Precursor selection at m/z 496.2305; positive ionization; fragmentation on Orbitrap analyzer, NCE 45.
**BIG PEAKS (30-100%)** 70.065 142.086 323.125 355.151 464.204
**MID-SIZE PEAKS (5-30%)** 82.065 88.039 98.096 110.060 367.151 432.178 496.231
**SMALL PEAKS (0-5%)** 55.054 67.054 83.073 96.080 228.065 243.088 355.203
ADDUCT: [M+H]+
FORMULA: C24H29N7O5
SMILES: C1COCCN1c1nc(-c2ccc(NC(=O)OC)cc2)nc2c1cnn2C1CCN(C(=O)OC)CC1
